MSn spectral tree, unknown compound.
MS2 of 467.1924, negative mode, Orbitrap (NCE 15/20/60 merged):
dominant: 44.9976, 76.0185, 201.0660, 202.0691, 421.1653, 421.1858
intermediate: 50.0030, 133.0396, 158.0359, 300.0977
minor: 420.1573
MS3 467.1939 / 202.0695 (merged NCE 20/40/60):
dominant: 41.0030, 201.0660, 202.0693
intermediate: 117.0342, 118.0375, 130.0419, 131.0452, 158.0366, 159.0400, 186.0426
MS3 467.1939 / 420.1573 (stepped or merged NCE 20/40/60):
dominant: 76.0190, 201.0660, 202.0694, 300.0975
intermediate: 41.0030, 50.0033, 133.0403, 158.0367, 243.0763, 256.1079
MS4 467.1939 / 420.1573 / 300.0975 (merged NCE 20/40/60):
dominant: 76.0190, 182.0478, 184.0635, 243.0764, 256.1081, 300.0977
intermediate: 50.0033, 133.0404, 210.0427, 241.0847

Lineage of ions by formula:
C24H27N4O6-, minus CH5NO gives C23H22N3O5-
{"adduct": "[M+HCOO]-", "formula": "C23H26N4O4", "name": "N-CYCLOHEPTYL-1-(4-METHOXYPHENYL)-3-METHYL-2,4-DIOXO-1H,2H,3H,4H-PYRIDO[2,3-D]PYRIMIDINE-6-CARBOXAMIDE", "smiles": "COc1ccc(-n2c(=O)n(C)c(=O)c3cc(C(=O)NC4CCCCCC4)cnc32)cc1"}
